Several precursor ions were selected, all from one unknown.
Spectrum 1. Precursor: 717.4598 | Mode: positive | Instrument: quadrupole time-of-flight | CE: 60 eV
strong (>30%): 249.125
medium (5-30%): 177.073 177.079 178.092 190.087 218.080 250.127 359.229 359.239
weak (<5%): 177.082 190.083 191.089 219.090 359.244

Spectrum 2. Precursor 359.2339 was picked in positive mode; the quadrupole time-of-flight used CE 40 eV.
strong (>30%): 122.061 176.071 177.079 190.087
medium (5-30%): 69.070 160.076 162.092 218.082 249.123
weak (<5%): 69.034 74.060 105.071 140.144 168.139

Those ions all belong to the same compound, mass 358.2263 from 717.4598 as [2M+H]+, 358.2266 from 359.2339 as [M+H]+.
{"formula": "C21H30N2O3", "fragments": "from the [M+H]+ precursor, 190.087 C11H12NO2+; 177.079 C10H11NO2+; 176.071 C10H10NO2+; 162.092 C10H12NO+; 122.061 C7H8NO+", "smiles": "CN(C(=O)COc1ccc(N2CCCC2=O)cc1)C1CCCCCCC1"}
